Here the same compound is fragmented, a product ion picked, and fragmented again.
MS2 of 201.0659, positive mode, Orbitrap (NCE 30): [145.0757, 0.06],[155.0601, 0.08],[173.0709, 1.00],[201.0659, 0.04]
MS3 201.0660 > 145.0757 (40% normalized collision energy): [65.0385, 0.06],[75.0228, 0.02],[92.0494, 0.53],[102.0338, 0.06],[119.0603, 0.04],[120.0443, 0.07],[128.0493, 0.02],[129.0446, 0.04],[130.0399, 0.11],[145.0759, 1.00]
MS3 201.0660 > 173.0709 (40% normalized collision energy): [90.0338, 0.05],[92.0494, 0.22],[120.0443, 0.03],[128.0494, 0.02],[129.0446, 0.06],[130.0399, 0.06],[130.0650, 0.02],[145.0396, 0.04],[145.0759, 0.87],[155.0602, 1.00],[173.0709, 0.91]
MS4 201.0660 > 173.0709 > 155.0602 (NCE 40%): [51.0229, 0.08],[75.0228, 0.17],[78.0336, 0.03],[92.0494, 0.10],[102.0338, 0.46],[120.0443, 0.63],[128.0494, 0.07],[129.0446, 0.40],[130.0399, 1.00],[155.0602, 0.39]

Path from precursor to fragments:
C11H9N2O2+ -(C2O2)-> C9H9N2+
C11H9N2O2+ -(CO)-> C10H9N2O+ -(H2O)-> C10H7N2+
What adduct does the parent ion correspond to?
[M+H-H2O]+
Which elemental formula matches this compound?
C11H10N2O3
What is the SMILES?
O=C(O)CCc1nc2ccccc2[nH]c1=O
